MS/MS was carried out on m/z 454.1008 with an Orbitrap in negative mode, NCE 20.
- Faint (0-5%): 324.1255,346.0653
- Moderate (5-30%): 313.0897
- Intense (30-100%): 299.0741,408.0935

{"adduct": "[M+HCOO]-", "formula": "C17H17F2N5O3S", "fragments": "408.0935 C17H16F2N5O3S-", "neutral_losses": "CH2O2 (formic acid from the adduct) to 408.0935", "class": "Benzene and substituted derivatives / Anilides", "groups": "amide; sulfonamide; guanidine; benzene ring; pyridine; aryl fluoride", "smiles": "CN1C(N)=NC(C)(c2cc(NC(=O)c3ccc(F)cn3)ccc2F)CS1(=O)=O", "name": "Verubecestat"}
